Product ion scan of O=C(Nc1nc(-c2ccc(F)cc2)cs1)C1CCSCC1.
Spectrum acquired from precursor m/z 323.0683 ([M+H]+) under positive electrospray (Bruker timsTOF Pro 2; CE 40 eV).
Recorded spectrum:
INTENSE, > 30 %: 101.0425 [C5H9S+], 195.0396 [C9H8FN2S+] | MODERATE, 5–30 %: 129.0376 [C6H9OS+], 153.0176 | FAINT, ≤ 5 %: 168.0286, 109.0453 [C7H6F+]
Ion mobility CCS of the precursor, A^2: 176.6
